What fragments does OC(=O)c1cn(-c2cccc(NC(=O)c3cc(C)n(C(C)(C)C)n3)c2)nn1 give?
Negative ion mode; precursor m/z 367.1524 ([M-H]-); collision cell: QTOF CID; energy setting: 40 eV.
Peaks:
157.0391 100 C9H5N2O-
81.0457 98 C4H5N2-
132.0560 53
255.1379 48
Ion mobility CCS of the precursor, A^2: 215.2
